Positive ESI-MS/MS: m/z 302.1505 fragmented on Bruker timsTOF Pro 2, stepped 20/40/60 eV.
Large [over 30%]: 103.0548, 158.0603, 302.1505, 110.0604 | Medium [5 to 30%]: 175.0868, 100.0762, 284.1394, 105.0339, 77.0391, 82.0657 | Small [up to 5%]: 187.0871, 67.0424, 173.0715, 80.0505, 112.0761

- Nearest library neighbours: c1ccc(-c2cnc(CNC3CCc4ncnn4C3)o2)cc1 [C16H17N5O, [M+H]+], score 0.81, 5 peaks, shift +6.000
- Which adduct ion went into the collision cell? [M+H]+
- Exact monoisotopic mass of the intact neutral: 301.1426
- Give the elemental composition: C16H19N3O3
- Which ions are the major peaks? 175.0868 C10H11N2O+, 158.0603 C10H8NO+, 110.0604 C6H8NO+
- Characteristic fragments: 77.0391 = phenyl
- SMILES: O=C(NCc1ncc(-c2ccccc2)o1)C1(O)CCCNC1
